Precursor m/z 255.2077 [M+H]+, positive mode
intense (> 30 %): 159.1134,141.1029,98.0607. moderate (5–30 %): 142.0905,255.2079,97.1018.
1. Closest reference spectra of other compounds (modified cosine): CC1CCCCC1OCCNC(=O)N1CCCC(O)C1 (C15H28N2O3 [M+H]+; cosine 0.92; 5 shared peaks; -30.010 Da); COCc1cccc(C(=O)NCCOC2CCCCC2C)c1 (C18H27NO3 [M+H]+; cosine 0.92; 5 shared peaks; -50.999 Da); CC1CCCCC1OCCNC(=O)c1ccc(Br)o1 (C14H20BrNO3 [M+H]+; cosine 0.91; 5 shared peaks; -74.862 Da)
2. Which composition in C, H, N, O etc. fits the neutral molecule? C14H26N2O2
3. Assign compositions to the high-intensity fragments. 159.1134 C7H15N2O2+; 141.1029 C7H13N2O+; 98.0607 C5H8NO+; 97.1018 C7H13+
4. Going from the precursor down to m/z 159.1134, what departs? C7H12
5. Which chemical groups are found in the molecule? urea; pyrrolidine
6. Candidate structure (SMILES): CC1CCCCC1OCCNC(=O)N1CCCC1
7. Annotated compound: N-{2-[(2-methylcyclohexyl)oxy]ethyl}pyrrolidine-1-carboxamide
8. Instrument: Bruker timsTOF Pro 2
9. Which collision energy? stepped 20/40/60 eV
10. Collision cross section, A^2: 162.4
